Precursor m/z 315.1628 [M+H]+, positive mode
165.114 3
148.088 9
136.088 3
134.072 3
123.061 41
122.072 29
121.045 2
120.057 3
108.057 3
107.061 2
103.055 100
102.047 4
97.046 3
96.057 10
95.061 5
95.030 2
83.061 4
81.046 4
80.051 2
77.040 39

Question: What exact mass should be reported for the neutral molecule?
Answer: 314.1543
Question: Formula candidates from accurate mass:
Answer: C13H27FO5S (-2.5 ppm), C17H19FN4O (+3.9 ppm), C12H25F2N2O3P (-5.0 ppm); 34 CHNOPSFCl formulas within 10 ppm
Question: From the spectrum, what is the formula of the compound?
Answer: C17H19FN4O
Question: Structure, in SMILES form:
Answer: CC(C(=O)N1CCN(c2cccnn2)CC1)c1ccccc1F
Question: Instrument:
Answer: Bruker timsTOF Pro 2
Question: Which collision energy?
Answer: 60 eV
Question: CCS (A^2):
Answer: 169.3
